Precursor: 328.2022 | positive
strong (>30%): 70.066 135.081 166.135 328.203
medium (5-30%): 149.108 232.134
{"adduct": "[M+H]+", "formula": "C19H25N3O2", "fragments": "166.135 C9H16N3+, 135.081 C9H11O+, 70.066 C4H8N+", "diagnostic_ions": "70.066 = pyrrolinium (proline/pyrrolidine immonium)", "smiles": "COc1ccc(C)cc1CC(=O)N1CCCC1c1c(C)n[nH]c1C", "instrument": "Bruker timsTOF Pro 2", "collision_energy": "20 eV", "ccs": "175.4"}
